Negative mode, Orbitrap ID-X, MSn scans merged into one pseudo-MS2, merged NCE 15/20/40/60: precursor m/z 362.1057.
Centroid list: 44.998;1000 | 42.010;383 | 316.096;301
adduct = [M+Cl]-
formula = C13H21N5O3S
